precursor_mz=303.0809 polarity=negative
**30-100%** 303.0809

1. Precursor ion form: [M-H]-
2. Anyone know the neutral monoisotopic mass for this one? 304.0882
3. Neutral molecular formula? C15H16N2O3S
4. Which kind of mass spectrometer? Orbitrap ID-X
5. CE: NCE 20
